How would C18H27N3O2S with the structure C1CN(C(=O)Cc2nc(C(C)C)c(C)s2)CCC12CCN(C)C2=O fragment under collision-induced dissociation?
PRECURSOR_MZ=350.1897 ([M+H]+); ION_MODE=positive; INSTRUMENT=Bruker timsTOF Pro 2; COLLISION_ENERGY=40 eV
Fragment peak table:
BIG PEAKS, >30%: m/z 169.134	182.064
MID-SIZE PEAKS, 5-30%: m/z 154.069	167.119
Collision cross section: 181.9
